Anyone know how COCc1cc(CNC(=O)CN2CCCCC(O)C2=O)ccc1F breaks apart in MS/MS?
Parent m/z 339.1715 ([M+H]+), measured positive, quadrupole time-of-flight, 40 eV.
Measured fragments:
abundant (above 30% of base peak): 114.0922 / 123.0611 / 142.0872. less abundant (5-30%): 70.0657 / 85.0654 / 138.0722 / 170.0819. low abundance (below 5%): 77.0387 / 96.0822 / 98.0969 / 103.0550 / 150.0715 / 153.0706.
